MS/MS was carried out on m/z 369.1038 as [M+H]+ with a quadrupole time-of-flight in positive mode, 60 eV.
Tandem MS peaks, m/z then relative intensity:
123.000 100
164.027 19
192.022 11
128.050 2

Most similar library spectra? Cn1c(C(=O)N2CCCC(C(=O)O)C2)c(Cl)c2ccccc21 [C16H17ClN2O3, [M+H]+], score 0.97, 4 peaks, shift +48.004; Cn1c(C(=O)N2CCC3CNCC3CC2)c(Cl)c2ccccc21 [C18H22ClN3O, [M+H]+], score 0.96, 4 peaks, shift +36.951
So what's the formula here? C17H21ClN2O3S
Major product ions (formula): 192.022 C10H7ClNO+; 164.027 C9H7ClN+
Groups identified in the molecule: amide; sulfone; benzene ring; indole; aryl chloride
Top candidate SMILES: CCCN(C(=O)c1c(Cl)c2ccccc2n1C)C1CCS(=O)(=O)C1
